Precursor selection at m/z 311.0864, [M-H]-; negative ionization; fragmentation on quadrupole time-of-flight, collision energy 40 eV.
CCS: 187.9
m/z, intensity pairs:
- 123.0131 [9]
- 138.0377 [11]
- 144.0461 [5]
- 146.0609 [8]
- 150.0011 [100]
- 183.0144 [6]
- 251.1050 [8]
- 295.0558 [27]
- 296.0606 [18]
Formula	C17H16N2O2S
Name	N-[3-(methylsulfanyl)phenyl]-2-oxo-1,2,3,4-tetrahydroquinoline-6-carboxamide
Smiles	CSc1cccc(NC(=O)c2ccc3c(c2)CCC(=O)N3)c1
